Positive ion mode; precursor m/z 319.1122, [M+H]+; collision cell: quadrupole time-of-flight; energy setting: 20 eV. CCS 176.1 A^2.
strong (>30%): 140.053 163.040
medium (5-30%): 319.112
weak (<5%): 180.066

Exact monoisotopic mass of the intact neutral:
318.1038
Formula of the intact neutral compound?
C16H18N2O3S
Proposed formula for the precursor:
C16H19N2O3S+
Assigned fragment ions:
180.066 C9H10NO3+, 163.040 C9H7O3+, 140.053 C7H10NS+
Fragment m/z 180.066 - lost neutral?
C7H9NS
Determine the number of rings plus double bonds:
9
Structure, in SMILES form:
CCC(NC(=O)c1ccc2c(c1)OCCO2)c1nc(C)cs1
